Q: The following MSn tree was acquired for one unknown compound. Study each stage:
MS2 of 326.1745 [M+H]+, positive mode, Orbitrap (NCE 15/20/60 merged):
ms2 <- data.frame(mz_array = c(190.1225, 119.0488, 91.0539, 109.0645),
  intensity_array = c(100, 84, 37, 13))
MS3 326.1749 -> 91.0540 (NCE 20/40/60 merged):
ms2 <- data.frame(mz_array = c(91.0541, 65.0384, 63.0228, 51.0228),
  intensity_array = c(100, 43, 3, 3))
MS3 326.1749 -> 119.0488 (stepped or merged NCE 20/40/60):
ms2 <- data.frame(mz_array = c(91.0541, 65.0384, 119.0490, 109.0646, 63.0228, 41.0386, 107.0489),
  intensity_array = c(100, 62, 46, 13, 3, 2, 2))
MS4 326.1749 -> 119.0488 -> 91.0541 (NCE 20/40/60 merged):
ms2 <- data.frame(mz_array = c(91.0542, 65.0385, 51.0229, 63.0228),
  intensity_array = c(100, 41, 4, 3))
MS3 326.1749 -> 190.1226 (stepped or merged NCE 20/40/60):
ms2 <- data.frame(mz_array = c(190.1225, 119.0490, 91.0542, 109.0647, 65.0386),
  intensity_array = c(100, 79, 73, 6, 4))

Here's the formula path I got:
C20H24NO3+ -(C13H17NO3)-> C7H7+
C20H24NO3+ -(C12H17NO2)-> C8H7O+ -(CO)-> C7H7+
C20H24NO3+ -(C8H8O2)-> C12H16NO+
Write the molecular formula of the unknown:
C20H23NO3
Tentative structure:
CCC(COC(=O)c1ccccc1C)NC(=O)c1ccccc1C
